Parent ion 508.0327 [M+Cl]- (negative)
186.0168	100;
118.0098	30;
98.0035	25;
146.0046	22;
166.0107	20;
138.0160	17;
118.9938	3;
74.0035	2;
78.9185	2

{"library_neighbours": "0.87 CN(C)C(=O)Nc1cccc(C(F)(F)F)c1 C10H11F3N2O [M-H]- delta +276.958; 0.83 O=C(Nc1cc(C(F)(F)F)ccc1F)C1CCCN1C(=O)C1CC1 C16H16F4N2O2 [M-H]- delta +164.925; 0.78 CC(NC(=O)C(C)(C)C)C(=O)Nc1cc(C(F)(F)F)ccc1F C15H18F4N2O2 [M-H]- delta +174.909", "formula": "C20H13F6N3O2S", "fragments": "186.0168 C8H3F3NO-; 166.0107 C8H2F2NO-; 146.0046 C8HFNO-; 138.0160 C7H2F2N-; 98.0035 C7N-", "rdbe": "13", "class": "Benzenoids > Benzene and substituted derivatives > Benzoic acids and derivatives", "smiles": "CC(C#N)(COc1cc(C#N)ccc1C(F)(F)F)NC(=O)c1ccc(SC(F)(F)F)cc1", "name": "Monepantel", "instrument": "Orbitrap ID-X, MSn scans merged into one pseudo-MS2", "collision_energy": "stepped or merged NCE 15/20/40/60"}
